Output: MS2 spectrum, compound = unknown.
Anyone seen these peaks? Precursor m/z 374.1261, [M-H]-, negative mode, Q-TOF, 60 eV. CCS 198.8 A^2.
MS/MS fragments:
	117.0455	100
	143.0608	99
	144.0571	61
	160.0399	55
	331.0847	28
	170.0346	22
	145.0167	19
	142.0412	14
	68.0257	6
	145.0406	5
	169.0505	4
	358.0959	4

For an [M-H]- ion, the uncharged species has mass 374.1261 + 1.0073 = 375.1334 Da.
Formula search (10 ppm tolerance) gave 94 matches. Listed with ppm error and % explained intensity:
C20H17N5O3 +0.6 ppm, 100%
C12H21N7O5S +2.4 ppm, 100%
C17H18FN5O4 -2.4 ppm, 100%
C15H18ClN9O +2.9 ppm, 100%
Equal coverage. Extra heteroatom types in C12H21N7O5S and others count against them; C20H17N5O3 stands (+0.6 ppm, RDBE 15).
Working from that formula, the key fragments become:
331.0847 C18H11N4O3-, loss of C2H5N
160.0399 C9H6NO2-, loss of C11H10N4O
144.0571 C8H6N3-, loss of C12H10N2O3
143.0608 C9H7N2-, loss of C11H9N3O3
142.0412 C8H4N3-, loss of C12H12N2O3
Give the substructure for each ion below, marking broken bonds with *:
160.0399 *c1ccc2c(c1)C(=O)N(C)C2=O
144.0571 *c1ccc(-n2cncn2)cc1
142.0412 *c1ccc(-n2cncn2)cc1
The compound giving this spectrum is 2-methyl-1,3-dioxo-N-{1-[4-(1H-1,2,4-triazol-1-yl)phenyl]ethyl}-2,3-dihydro-1H-isoindole-5-carboxamide, C20H17N5O3, SMILES CC(NC(=O)c1ccc2c(c1)C(=O)N(C)C2=O)c1ccc(-n2cncn2)cc1.
Because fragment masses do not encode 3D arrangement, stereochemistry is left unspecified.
